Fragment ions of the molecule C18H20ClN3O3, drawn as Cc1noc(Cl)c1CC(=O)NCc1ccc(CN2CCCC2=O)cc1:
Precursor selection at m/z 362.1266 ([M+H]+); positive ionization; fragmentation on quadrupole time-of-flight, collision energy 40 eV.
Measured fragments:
[91.0551 = 18 C7H7+ / 93.0705 = 22 C7H9+ / 105.0705 = 15 C8H9+ / 120.0813 = 92 C8H10N+ / 130.0672 = 14 C9H8N+ / 144.0813 = 18 C10H10N+ / 172.0763 = 43 C11H10NO+ / 188.1075 = 100 C12H14NO+]
CCS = 171.1
